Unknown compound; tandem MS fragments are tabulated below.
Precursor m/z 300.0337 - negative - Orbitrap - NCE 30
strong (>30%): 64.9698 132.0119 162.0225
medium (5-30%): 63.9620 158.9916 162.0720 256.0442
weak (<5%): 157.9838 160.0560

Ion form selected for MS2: [M-H]-
Which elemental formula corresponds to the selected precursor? C12H11FNO5S-
Assign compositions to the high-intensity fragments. 162.0225 C5H8NO3S-; 132.0119 C4H6NO2S-; 64.9698 HO2S-
Can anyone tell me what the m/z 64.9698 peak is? HO2S-
Based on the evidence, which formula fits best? C12H12FNO5S
Ring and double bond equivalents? 7
Groups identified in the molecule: carboxylic acid; sulfonamide; benzene ring; morpholine; aryl fluoride
Annotated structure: O=C(O)c1cc(F)cc(S(=O)(=O)N2CCOC3CC32)c1
